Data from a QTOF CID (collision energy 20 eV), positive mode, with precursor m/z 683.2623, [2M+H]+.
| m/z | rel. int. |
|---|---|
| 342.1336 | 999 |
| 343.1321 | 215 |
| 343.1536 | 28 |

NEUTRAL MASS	341.1263
FORMULA	C19H19NO5
